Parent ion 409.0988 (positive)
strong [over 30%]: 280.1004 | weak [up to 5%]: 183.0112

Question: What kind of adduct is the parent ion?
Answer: [M+H]+
Question: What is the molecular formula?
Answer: C19H21ClN2O4S
Question: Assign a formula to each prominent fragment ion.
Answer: 280.1004 C14H18NO3S+
Question: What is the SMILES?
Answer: O=S(=O)(c1ccc2c(c1)CCO2)N1CCC(COc2ccncc2Cl)CC1
Question: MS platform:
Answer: Orbitrap ID-X
Question: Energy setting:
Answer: NCE 20
